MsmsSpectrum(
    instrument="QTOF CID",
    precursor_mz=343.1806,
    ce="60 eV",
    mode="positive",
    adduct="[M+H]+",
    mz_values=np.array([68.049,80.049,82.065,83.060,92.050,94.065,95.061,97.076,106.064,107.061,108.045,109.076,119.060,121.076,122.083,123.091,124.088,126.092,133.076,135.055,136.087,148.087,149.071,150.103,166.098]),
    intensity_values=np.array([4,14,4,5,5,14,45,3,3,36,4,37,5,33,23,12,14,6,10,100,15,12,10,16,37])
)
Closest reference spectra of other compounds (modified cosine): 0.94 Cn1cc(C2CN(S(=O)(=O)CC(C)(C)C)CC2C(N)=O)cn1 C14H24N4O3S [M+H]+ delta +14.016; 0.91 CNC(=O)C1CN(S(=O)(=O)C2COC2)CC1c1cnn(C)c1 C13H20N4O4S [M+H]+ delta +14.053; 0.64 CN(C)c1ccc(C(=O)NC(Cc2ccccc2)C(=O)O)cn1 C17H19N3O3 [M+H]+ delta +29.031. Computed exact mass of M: 342.1726. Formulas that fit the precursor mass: C12H27FN4O4S (-1.1 ppm), C15H26N4O3S (+2.2 ppm), C11H25F2N6O2P (-3.3 ppm); 45 CHNOPSFCl formulas within 10 ppm. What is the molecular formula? C15H26N4O3S. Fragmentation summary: 166.098 C8H12N3O+, 135.055 C7H7N2O+, 109.076 C6H9N2+, 107.061 C6H7N2+, 95.061 C5H7N2+. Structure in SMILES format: CNC(=O)C1CN(S(=O)(=O)CC(C)(C)C)CC1c1cnn(C)c1. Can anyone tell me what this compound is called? (3R,4S)-1-(2,2-dimethylpropanesulfonyl)-N-methyl-4-(1-methyl-1H-pyrazol-4-yl)pyrrolidine-3-carboxamide.
